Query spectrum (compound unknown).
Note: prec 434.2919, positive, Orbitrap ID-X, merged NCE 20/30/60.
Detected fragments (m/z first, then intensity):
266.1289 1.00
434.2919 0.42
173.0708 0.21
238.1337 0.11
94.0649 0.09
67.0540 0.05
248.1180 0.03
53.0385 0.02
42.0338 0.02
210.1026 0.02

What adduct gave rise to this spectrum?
[M+H]+
Molecular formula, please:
C26H35N5O
Inferred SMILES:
O=C(C1CCCN(c2ccc(-c3ccccc3)nn2)C1)N1CCN(C2CCCCC2)CC1
Any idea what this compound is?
3-[3-(4-CYCLOHEXYLPIPERAZINE-1-CARBONYL)PIPERIDIN-1-YL]-6-PHENYLPYRIDAZINE
